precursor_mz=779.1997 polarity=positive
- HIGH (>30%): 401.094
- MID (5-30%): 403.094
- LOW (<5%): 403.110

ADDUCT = [2M+Na]+
FORMULA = C18H19FN2O4S
INSTRUMENT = Bruker timsTOF Pro 2
COLLISION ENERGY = stepped 20/40/60 eV
CCS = 264.9
